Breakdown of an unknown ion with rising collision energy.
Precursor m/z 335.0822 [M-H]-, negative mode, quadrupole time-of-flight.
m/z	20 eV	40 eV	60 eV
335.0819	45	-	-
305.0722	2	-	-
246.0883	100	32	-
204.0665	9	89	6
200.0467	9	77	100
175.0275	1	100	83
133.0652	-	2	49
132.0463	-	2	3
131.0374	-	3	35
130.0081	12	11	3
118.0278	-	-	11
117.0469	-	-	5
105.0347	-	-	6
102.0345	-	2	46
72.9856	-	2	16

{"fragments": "204.0665 C11H10NO3-, 133.0652 C9H9O-, 130.0081 C3H4N3OS-, 102.0345 C7H4N-", "formula": "C14H16N4O4S", "smiles": "CCOc1ccccc1C(=O)NCC(=O)Nc1nnc(CO)s1"}
